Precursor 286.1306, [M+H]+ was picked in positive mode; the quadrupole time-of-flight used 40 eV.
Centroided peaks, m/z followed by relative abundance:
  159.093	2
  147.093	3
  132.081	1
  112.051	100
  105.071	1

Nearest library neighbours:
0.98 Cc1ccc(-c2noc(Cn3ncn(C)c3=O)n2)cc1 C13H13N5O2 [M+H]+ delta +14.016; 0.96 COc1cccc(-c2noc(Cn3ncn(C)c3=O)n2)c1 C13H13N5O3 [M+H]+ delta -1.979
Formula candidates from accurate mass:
C14H15N5O2 (+2.6 ppm), C10H23NO6S (-4.5 ppm), C11H19ClF3N3 (+4.8 ppm), C13H19NO6 (+7.3 ppm); 21 CHNOPSFCl formulas within 10 ppm
Elemental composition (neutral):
C14H15N5O2
Main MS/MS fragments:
112.051 C4H6N3O+
Please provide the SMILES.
CCc1ccc(-c2noc(Cn3ncn(C)c3=O)n2)cc1
